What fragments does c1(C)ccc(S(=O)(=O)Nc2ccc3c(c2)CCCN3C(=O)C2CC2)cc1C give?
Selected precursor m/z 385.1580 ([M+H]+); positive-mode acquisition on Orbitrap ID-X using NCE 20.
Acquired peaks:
Strong (over 30%): m/z 147.0915,215.1180,385.1579
Weak (up to 5%): m/z 195.0800,216.1259
